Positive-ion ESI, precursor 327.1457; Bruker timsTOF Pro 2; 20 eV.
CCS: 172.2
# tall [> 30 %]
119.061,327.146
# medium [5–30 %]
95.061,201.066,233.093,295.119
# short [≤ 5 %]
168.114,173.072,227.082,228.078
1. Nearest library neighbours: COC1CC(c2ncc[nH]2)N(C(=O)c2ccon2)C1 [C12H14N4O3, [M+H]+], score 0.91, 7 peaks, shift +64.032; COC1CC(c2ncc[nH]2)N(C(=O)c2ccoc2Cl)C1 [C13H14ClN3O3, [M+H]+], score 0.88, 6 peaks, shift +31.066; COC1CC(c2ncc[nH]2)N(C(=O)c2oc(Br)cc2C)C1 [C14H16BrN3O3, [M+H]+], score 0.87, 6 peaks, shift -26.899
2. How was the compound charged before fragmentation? [M+H]+
3. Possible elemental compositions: C17H18N4O3 (+1.6 ppm), C14H22ClF3N2O (+3.5 ppm), C16H22O7 (+5.7 ppm); 46 CHNOPSFCl formulas within 10 ppm
4. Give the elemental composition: C17H18N4O3
5. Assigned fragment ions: 295.119 C16H15N4O2+, 233.093 C12H13N2O3+, 201.066 C11H9N2O2+, 119.061 C7H7N2+, 95.061 C5H7N2+
6. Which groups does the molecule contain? amide; methoxy; nitrile; benzene ring; pyrrolidine; imidazole
7. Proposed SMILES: COC1CC(c2ncc[nH]2)N(C(=O)COc2ccccc2C#N)C1
